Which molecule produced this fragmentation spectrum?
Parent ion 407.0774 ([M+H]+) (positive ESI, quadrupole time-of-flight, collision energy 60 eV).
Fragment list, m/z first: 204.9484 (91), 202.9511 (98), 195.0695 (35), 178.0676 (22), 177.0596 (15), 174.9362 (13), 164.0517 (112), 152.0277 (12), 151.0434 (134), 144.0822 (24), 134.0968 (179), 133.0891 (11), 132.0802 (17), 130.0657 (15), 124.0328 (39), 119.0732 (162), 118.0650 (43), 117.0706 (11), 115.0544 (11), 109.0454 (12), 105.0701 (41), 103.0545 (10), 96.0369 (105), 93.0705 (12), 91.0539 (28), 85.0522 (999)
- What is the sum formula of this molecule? C19H20BrFN2O2
- Annotation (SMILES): CN1CCN(C(=O)COc2ccc(F)cc2Br)C(c2ccccc2)C1
